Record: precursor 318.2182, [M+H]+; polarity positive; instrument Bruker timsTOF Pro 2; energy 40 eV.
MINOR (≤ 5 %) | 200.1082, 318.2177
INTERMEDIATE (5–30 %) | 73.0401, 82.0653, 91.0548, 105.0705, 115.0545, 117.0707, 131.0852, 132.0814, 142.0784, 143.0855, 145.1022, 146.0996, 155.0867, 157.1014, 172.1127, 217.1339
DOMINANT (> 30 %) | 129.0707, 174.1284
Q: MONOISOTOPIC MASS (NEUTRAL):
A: 317.2103
Q: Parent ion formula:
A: C18H28N3O2+
Q: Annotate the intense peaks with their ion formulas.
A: 174.1284 C12H16N+, 157.1014 C12H13+, 145.1022 C11H13+, 132.0814 C9H10N+, 129.0707 C10H9+
Q: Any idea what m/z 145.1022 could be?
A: C11H13+
Q: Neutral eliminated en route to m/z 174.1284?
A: C6H12N2O2
Q: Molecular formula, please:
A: C18H27N3O2
Q: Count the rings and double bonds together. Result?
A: 7
Q: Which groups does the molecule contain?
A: primary amine; urea; benzene ring; piperidine
Q: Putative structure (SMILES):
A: NCC1(c2ccccc2)CCN(C(=O)NC2CCCOC2)CC1
